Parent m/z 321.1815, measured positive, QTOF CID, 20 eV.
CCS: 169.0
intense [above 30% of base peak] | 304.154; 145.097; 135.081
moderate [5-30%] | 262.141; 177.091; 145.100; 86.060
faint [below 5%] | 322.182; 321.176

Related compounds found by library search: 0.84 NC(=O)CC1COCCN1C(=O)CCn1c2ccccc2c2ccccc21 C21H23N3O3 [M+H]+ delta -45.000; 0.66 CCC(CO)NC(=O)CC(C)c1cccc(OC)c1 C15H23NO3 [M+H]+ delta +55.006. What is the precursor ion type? [M+H]+. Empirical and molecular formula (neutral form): C17H24N2O4. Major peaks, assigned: 304.154 C17H22NO4+; 145.097 C6H13N2O2+; 135.081 C9H11O+. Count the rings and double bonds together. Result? 7. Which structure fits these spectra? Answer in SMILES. c1cccc(C(C)CC(=O)N2CCOCC2CC(N)=O)c1OC.
